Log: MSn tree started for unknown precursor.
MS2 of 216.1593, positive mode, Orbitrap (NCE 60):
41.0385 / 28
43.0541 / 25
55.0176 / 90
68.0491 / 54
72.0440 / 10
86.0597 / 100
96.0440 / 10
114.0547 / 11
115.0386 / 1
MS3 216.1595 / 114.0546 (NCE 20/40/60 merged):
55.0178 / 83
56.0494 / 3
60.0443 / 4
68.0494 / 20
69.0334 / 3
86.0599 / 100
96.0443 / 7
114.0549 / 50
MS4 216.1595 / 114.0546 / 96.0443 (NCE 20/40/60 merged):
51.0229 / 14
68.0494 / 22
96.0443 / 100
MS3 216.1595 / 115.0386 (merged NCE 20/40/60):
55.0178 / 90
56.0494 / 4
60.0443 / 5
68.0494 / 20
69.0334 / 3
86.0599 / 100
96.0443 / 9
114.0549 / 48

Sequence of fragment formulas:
C11H22NO3+, minus C6H14O gives C5H8NO2+, minus H2O gives C5H6NO+
C11H22NO3+, minus C6H15N gives C5H7O3+
What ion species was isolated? [M+H]+
Predicted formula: C11H21NO3
Based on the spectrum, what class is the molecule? Organic acids and derivatives > Carboxylic acids and derivatives > Amino acids, peptides, and analogues
Structure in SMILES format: CCCCCCOC(=O)CCC(=O)CN
Identified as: Hexaminolevulinate
